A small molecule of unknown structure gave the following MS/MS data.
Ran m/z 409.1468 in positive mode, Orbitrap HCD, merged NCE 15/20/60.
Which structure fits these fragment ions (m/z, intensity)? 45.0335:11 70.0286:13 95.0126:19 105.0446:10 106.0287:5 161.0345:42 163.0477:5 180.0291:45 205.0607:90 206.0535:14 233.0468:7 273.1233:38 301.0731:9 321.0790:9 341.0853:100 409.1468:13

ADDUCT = [M+H]+
FORMULA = C19H19F3N4O3
SMILES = O=C(c1cc(-c2ccco2)on1)N(CCn1ccc(C(F)(F)F)n1)C1CCCC1
